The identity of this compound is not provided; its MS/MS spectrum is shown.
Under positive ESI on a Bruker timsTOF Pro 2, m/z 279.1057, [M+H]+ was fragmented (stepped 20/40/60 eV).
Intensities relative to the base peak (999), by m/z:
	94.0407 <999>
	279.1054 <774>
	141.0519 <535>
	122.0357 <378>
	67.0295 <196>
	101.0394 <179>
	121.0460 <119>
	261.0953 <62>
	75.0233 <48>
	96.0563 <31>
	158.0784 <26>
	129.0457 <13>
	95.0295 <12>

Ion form [M+H]+; neutral M computed as 279.1057 - 1.0073 = 278.0984.
Filtering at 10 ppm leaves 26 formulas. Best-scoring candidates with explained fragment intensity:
C13H12F2N4O +1.8 ppm, 100%
C10H13F3N4O2 -2.3 ppm, 93%
C8H15FN6O2S +8.3 ppm, 92%
C13H12F2N4O accounts for the largest share of fragment intensity and is selected (+1.8 ppm, RDBE 9).
Fragment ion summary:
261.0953 C13H11F2N4+, loss of water (H2O)
141.0519 C8H7F2+, loss of C5H6N4O
122.0357 C5H4N3O+, loss of C8H9F2N
75.0233 C6H3+, loss of C7H10F2N4O
Substructure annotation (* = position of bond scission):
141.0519 *CCc1c(F)cccc1F
122.0357 *C(=O)c1nccnc1N
It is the C13H12F2N4O compound drawn as Nc1nccnc1C(=O)NCCc1c(F)cccc1F.
